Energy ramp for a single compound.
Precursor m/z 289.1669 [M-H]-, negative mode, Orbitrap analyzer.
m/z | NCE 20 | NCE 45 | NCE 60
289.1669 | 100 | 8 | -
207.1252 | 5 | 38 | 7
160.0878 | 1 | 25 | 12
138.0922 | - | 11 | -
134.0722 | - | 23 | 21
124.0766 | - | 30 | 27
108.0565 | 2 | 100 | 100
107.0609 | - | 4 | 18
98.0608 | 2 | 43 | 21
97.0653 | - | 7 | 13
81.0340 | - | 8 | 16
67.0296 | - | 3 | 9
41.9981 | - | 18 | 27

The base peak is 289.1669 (C15H21N4O2-) when the collision energy is low and 108.0565 (C5H6N3-) when it is high.
Main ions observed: 207.1252 C10H15N4O-, 160.0878 C9H10N3-, 138.0922 C8H12NO-, 134.0722 C7H8N3-, 124.0766 C7H10NO-, 108.0565 C5H6N3-, 107.0609 C6H7N2-, 98.0608 C5H8NO-. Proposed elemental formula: C15H22N4O2. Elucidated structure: n1c(NC2COCCC2NC(=O)C2CC2C)ccnc1C.
